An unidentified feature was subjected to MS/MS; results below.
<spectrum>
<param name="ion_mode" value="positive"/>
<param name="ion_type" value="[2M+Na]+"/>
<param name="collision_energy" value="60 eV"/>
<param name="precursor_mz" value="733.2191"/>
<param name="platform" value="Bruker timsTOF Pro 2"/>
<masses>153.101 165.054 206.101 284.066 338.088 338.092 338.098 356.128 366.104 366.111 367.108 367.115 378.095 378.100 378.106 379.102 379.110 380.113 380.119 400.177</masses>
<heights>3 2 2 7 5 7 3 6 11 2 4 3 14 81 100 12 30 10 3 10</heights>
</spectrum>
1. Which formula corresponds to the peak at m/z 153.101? C8H13N2O+
2. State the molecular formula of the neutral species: C16H16F3N3O3
3. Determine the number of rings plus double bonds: 9
4. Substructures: amide, imide, urea, benzene ring, trifluoromethyl
5. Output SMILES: O=C(CN1C(=O)NC2(CCCC2)C1=O)Nc1ccccc1C(F)(F)F
